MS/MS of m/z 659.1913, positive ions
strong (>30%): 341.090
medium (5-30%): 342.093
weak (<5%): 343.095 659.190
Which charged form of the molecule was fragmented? [2M+Na]+
Molecular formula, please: C19H14N2O3
MS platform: Bruker timsTOF Pro 2
CE: 20 eV
CCS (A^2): 248.7
